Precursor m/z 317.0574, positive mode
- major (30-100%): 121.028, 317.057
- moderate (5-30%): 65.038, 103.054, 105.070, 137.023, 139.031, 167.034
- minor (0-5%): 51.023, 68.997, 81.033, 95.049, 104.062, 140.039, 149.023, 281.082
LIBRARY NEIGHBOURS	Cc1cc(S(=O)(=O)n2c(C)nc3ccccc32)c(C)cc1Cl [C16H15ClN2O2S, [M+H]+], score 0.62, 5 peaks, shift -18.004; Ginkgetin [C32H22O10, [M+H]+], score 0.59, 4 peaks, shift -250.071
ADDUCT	[M+H]+
CANDIDATE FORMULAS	C17H13ClO4 (-0.4 ppm), C13H11F3N2O2S (+2.5 ppm), C14H14ClFO5 (-4.0 ppm); 42 CHNOPSFCl formulas within 5 ppm
FORMULA	C17H13ClO4
GROUPS	phenol; benzene ring; aryl chloride
SMILES	c1(=O)c(Oc2cc(C)c(Cl)c(C)c2)coc2cc(O)ccc12
INSTRUMENT	Orbitrap ID-X, MSn scans merged into one pseudo-MS2
COLLISION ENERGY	stepped or merged NCE 20/40/45/60
